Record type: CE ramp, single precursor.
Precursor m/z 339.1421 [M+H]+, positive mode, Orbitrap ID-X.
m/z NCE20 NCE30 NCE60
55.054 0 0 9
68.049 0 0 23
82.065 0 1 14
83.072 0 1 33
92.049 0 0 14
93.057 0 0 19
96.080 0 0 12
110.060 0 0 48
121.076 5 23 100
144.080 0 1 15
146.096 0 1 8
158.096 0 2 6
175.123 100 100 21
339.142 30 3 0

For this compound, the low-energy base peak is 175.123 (C11H15N2+) and the high-energy base peak is 121.076 (C7H9N2+).
Product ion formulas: 175.123 C11H15N2+, 144.080 C10H10N+, 121.076 C7H9N2+, 110.060 C6H8NO+, 96.080 C6H10N+, 92.049 C6H6N+, 83.072 C5H9N+, 82.065 C5H8N+. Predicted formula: C16H17F3N4O. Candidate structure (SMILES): FC(F)(F)c1ccnc(OC2CCN(Cc3ccccn3)CC2)n1.
